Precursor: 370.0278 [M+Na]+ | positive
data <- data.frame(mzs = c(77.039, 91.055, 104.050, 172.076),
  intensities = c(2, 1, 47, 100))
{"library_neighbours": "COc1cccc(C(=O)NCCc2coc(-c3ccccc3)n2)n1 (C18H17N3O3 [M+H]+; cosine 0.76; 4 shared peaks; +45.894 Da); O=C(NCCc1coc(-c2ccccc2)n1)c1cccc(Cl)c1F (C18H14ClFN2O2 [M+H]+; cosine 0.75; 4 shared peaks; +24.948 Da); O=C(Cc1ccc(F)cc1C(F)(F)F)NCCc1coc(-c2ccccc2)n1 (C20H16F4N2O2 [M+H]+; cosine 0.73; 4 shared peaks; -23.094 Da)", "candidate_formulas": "C7H10Cl2F3N9 (-0.7 ppm), C17H14ClNO3S (+0.8 ppm), C13H15FNO5PS (-2.0 ppm), C16H11F2N3S2 (+6.7 ppm); 113 CHNOPSFCl formulas within 10 ppm", "formula": "C17H14ClNO3S", "precursor_ion": "C17H14ClNNaO3S+", "fragments": "172.076 C11H10NO+", "groups": "sulfone, benzene ring, aryl chloride", "smiles": "Cc1oc(-c2ccccc2)nc1CS(=O)(=O)c1cccc(Cl)c1", "instrument": "Bruker timsTOF Pro 2", "collision_energy": "40 eV", "ccs": "188.0"}
